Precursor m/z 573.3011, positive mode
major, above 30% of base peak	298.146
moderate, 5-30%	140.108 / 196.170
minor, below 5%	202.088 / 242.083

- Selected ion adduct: [2M+Na]+
- MolecularFormula: C13H25NO3S
- For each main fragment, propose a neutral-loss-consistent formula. 298.146 C13H25NNaO3S+, 202.088 C7H17NNaO2S+, 196.170 C12H22NO+, 140.108 C8H14NO+
- Which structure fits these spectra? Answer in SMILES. CC1(C)CC1C(=O)N(CCS(C)(=O)=O)C(C)(C)C
- Best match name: N-tert-butyl-N-(2-methanesulfonylethyl)-2,2-dimethylcyclopropane-1-carboxamide
- Which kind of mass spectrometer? Bruker timsTOF Pro 2
- CE: 40 eV
- CCS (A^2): 235.6
